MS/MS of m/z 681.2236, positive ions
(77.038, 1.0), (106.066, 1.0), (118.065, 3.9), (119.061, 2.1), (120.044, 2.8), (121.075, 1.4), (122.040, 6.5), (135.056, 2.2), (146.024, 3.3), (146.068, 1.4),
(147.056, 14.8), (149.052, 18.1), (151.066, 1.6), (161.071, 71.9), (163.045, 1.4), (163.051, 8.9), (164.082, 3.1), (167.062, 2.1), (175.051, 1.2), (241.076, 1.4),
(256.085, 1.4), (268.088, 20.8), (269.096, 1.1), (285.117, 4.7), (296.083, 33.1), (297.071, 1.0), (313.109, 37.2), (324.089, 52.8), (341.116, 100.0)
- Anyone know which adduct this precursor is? [2M+H]+
- Neutral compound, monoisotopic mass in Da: 340.1084
- Formula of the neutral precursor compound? C16H13FN6O2
- Product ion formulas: 341.116 C16H14FN6O2+, 324.089 C16H11FN5O2+, 161.071 C9H9N2O+
- Hydrogen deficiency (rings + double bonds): 13
- Best-matching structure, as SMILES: NC(=O)c1ccc(NC(=O)Cn2nnc(-c3cccc(F)c3)n2)cc1
- MS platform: Bruker timsTOF Pro 2
- Energy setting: stepped 20/40/60 eV
- Collision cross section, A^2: 245.7
